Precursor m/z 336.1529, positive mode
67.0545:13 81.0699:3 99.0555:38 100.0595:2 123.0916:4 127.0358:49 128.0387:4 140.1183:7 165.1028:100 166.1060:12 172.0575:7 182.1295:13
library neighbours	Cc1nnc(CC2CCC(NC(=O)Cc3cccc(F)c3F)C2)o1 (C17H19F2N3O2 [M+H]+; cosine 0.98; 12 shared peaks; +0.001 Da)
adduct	[M+H]+
neutral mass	335.1445
formula	C17H19F2N3O2
fragments	172.0575 C8H8F2NO+; 165.1028 C9H13N2O+; 127.0358 C7H5F2+; 99.0555 C4H7N2O+; 67.0545 C5H7+
groups	amide; benzene ring; aryl fluoride
smiles	C1(NC(=O)Cc2c(F)cccc2F)CCC(Cc2nnc(C)o2)C1
name	2-(2,6-difluorophenyl)-N-[(1S,3R)-3-[(5-methyl-1,3,4-oxadiazol-2-yl)methyl]cyclopentyl]acetamide
instrument	Bruker timsTOF Pro 2
collision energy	40 eV
ccs	175.5
